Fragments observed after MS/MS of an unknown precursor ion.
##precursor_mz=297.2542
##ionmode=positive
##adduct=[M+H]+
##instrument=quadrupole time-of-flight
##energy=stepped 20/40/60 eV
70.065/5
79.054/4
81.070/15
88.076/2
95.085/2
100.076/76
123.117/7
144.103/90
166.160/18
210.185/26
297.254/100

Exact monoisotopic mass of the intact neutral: 296.2464. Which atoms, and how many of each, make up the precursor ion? C17H33N2O2+. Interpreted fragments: 210.185 C13H24NO+; 166.160 C11H20N+; 144.103 C7H14NO2+; 123.117 C9H15+; 100.076 C5H10NO+; 81.070 C6H9+; 79.054 C6H7+; 70.065 C4H8N+. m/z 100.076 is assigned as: C5H10NO+. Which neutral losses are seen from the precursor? C4H9NO (morpholine) to 210.185. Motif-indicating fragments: 100.076 = methylene-morpholinium. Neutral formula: C17H32N2O2. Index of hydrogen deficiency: 3. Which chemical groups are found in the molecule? alcohol, tertiary amine, morpholine. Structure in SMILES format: CC1=CCCC(C)C1CN(C)CC(O)CN1CCOCC1.
